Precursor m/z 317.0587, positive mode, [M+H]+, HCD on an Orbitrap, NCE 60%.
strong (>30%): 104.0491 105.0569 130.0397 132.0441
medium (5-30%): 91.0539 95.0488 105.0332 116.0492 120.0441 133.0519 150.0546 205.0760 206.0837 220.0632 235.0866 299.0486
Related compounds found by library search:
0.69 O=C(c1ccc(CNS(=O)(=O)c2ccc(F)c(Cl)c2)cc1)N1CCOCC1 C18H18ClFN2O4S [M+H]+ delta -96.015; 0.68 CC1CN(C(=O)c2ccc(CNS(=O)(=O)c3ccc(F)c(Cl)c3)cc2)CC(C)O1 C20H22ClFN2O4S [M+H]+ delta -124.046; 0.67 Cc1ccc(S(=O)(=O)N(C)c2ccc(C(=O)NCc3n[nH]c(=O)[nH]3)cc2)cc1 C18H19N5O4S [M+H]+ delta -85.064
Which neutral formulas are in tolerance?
C10H10ClF5N4 (0.0 ppm), C15H12N2O4S (-1.1 ppm), C10H19Cl2N2O3P (+1.2 ppm), C11H15ClF2O6 (-3.5 ppm), C15H15ClF2OS (+4.4 ppm); 42 CHNOPSFCl formulas within 5 ppm
Formula:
C15H12N2O4S
Fragmentation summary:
299.0486 C15H11N2O3S+; 132.0441 C8H6NO+; 120.0441 C7H6NO+; 105.0569 C7H7N+; 104.0491 C7H6N+
Annotated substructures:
carboxylic acid; aniline nitrogen; sulfonamide; benzene ring
Compound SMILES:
CN(C1=NS(=O)(=O)c2ccccc21)c1ccccc1C(=O)O
